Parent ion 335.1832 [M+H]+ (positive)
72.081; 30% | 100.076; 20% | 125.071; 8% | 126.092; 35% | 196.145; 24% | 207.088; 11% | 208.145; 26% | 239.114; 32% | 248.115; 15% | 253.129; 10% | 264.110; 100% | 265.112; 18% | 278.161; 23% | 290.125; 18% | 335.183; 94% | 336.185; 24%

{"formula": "C15H22N6O3", "fragments": "290.125 C13H16N5O3+; 264.110 C11H14N5O3+; 239.114 C10H15N4O3+; 208.145 C11H18N3O+; 196.145 C10H18N3O+; 126.092 C7H12NO+; 100.076 C5H10NO+; 72.081 C4H10N+", "rdbe": "8", "groups": "amide; tertiary amine; morpholine; pyrazole", "smiles": "CCN1CCOC(CNC(=O)c2nonc2C)C1c1ccnn1C", "name": "N-{[(2S,3S)-4-ethyl-3-(1-methyl-1H-pyrazol-5-yl)morpholin-2-yl]methyl}-4-methyl-1,2,5-oxadiazole-3-carboxamide", "instrument": "Bruker timsTOF Pro 2", "collision_energy": "20 eV", "ccs": "179.2"}
